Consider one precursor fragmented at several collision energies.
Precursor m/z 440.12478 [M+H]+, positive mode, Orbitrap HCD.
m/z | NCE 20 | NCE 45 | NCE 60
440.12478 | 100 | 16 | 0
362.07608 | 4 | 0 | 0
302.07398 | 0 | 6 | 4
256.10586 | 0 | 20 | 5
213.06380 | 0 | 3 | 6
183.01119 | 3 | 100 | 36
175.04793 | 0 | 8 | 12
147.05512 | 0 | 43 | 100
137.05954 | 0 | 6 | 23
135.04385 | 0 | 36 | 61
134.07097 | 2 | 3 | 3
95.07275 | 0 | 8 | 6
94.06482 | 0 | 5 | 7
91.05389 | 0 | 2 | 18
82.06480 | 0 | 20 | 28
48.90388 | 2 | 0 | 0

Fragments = 256.10586 C12H13F3N3+; 183.01119 C8H7O3S+; 175.04793 C7H6F3N2+; 91.05389 C7H7+; 82.06480 C5H8N+
Formula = C20H20F3N3O3S
Smiles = O=S(=O)(c1ccc2c(c1)CCO2)N1CCC2CN(c3ccc(C(F)(F)F)cn3)CC21
